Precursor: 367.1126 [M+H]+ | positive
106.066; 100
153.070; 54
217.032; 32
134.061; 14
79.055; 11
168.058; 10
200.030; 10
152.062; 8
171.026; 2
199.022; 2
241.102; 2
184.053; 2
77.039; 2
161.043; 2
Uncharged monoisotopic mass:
366.1038
Formula:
C20H18N2O3S
Annotated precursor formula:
C20H19N2O3S+
Indicative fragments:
77.039 = phenyl
Candidate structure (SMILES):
NC(=O)C(NS(=O)(=O)c1ccccc1-c1ccccc1)c1ccccc1
Which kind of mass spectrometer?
Bruker timsTOF Pro 2
Collision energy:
40 eV
CCS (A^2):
177.4
